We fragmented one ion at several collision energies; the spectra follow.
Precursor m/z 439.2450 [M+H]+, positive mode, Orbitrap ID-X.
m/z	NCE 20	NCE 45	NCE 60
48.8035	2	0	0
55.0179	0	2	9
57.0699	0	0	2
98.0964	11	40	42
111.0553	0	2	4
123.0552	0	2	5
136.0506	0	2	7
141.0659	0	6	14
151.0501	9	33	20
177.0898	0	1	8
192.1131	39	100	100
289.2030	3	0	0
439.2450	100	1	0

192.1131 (C10H14N3O+) becomes the base peak at high energy, while 439.2450 (C23H31N6O3+) holds that role at low energy.
Main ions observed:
192.1131 C10H14N3O+; 151.0501 C7H7N2O2+; 98.0964 C6H12N+
Provide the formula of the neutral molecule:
C23H30N6O3
Which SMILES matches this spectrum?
Cc1cc(=O)n(CC(=O)N2CCC(COc3ccc4nc(C(C)(C)C)cn4n3)CC2)cn1
